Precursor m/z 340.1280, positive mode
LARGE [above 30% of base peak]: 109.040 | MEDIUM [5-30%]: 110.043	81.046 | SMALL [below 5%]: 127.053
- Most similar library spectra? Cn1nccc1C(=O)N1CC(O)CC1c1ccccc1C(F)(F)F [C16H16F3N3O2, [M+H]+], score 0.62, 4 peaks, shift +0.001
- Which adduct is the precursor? [M+H]+
- Molecular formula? C16H16F3N3O2
- Composition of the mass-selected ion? C16H17F3N3O2+
- Compound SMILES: c1nc(C(=O)N2CC(O)CC2c2ccccc2C(F)(F)F)cn1C
- What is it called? 1-(1-methyl-1H-imidazole-4-carbonyl)-5-[2-(trifluoromethyl)phenyl]pyrrolidin-3-ol
- MS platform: Bruker timsTOF Pro 2
- Which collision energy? 60 eV
- CCS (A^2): 168.8
